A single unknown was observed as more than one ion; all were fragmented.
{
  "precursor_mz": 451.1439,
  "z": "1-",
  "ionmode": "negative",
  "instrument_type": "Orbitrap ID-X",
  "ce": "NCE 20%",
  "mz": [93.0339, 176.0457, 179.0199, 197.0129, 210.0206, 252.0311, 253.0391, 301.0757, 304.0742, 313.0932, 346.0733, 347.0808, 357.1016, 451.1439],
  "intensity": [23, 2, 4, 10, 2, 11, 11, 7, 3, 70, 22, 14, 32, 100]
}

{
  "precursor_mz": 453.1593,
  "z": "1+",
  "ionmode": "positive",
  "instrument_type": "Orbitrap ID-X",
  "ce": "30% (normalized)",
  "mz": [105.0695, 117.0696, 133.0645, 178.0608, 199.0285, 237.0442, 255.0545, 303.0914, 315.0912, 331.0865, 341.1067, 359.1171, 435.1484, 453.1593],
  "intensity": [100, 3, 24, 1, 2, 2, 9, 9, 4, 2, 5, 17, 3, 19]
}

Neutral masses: 452.1512 from 451.1439 as [M-H]-; 452.1520 from 453.1593 as [M+H]+.
Give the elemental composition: C23H24N4O4S. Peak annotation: from the [M-H]- precursor, 357.1016 C17H17N4O3S-, 347.0808 C15H15N4O4S-, 346.0733 C15H14N4O4S-, 313.0932 C15H13N4O4-, 93.0339 C6H5O-. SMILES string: Cn1c(=O)[nH]c(=O)c2c1nc(SCCc1ccccc1)n2CC(O)COc1ccccc1. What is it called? 7-(2-hydroxy-3-phenoxypropyl)-3-methyl-8-[(2-phenylethyl)sulfanyl]-3,7-dihydro-1H-purine-2,6-dione.
